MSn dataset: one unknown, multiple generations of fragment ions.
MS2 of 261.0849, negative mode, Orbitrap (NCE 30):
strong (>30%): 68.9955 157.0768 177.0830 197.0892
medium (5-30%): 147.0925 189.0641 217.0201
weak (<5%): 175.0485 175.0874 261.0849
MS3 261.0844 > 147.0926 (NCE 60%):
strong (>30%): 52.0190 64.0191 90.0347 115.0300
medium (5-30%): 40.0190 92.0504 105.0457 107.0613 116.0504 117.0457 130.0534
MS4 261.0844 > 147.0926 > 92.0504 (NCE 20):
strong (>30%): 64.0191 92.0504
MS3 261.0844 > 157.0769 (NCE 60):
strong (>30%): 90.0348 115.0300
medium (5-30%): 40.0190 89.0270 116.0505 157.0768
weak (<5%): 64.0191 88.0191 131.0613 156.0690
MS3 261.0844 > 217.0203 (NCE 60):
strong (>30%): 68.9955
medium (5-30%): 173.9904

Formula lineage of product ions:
C11H12F3N2O2- -(C2HF3O2)-> C9H11N2- -(C3H5N)-> C6H6N-
C11H12F3N2O2- -(CH3F3O2)-> C10H9N2-
C11H12F3N2O2- -(FH9O)-> C11H3F2N2O-
Adduct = [M-H]-
Formula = C11H13F3N2O2
Smiles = CCC(C(=O)O)n1nc(C(F)(F)F)c2c1CCC2
